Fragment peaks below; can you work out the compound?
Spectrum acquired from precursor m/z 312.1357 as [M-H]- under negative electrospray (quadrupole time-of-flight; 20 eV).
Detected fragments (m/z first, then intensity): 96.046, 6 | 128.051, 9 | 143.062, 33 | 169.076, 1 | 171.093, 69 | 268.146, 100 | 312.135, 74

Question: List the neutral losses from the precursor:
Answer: CO2 (carbon dioxide) to 268.146
Question: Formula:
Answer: C17H19N3O3
Question: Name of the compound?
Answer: 1-(1-ethyl-5-phenyl-1H-pyrazole-4-carbonyl)-3-methylazetidine-3-carboxylic acid
Question: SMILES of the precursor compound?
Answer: CCn1ncc(C(=O)N2CC(C)(C(=O)O)C2)c1-c1ccccc1
